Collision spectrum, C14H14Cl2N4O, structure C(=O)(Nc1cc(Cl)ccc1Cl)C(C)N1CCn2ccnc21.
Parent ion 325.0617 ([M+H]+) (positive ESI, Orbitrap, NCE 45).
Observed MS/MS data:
{"ms2": [[109.0631, 14.3, "C5H7N3+"], [110.0709, 100.0, "C5H8N3+"], [122.0708, 2.2, "C6H8N3+"], [136.0866, 25.8, "C7H10N3+"], [153.0336, 2.0], [181.0285, 2.8], [188.0026, 13.3, "C8H8Cl2N+"], [325.0616, 5.9, "C14H15Cl2N4O+"]]}
